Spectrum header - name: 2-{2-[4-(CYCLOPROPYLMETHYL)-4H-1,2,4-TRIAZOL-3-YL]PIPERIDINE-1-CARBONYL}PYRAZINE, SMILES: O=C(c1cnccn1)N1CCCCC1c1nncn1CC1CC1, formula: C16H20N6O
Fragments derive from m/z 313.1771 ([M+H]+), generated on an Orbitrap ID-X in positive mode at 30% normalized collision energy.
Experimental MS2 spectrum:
55.0541  439
84.0805  287
124.0866  201
136.0867  286
190.0972  999
230.1035  428
259.1298  761
313.1768  310
